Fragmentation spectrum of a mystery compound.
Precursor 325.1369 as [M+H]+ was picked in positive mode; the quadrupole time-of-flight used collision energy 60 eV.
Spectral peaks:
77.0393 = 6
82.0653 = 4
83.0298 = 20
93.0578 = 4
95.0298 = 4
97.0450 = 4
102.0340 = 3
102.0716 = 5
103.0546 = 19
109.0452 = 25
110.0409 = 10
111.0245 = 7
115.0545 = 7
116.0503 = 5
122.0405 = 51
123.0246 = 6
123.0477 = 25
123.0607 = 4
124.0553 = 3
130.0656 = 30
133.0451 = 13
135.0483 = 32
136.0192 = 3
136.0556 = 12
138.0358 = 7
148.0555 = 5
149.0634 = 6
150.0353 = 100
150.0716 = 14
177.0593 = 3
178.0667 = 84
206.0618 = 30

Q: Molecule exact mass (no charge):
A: 324.1285
Q: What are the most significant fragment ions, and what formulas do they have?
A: 178.0667 C10H9FNO+, 150.0353 C8H5FNO+, 135.0483 C8H6FN+, 130.0656 C9H8N+, 122.0405 C7H5FN+
Q: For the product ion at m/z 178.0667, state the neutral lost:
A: C6H10FNO2
Q: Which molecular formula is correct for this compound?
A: C16H18F2N2O3
Q: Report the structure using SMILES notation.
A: O=C1CCCN1c1ccc(F)c(C(=O)N2CC(F)CC2CO)c1
